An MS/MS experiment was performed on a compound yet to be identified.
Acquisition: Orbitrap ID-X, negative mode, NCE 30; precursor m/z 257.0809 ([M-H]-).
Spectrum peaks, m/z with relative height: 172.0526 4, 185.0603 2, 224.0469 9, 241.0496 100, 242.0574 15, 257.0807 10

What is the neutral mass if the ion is [M-H]-? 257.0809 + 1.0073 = 258.0882 Da.
Within 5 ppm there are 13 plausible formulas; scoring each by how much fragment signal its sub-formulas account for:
C13H16F2OS -3.2 ppm, 95%
C15H14O4 -4.0 ppm, 100%
C6H16FN4O4P -4.4 ppm, 100%
Equal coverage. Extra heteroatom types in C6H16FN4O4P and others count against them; C15H14O4 stands (-4.0 ppm, RDBE 9).
How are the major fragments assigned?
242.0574 C14H10O4-, loss of a methyl radical (CH3)
241.0496 C14H9O4-, loss of CH4
224.0469 C14H8O3-, loss of CH5O
Structural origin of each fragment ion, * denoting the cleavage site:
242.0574 *Oc1cc(C=Cc2cc(O)cc(O)c2)ccc1O
241.0496 *Oc1cc(C=Cc2cc(O)cc(O)c2)ccc1O
What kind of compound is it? Phenylpropanoids and polyketides / Stilbenes
Which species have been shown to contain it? Picea glauca, Gnetum parvifolium, Gnetum klossii, Gnetum pendulum and others
Conclusion: Isorhapontigenin, C15H14O4, COc1cc(C=Cc2cc(O)cc(O)c2)ccc1O.
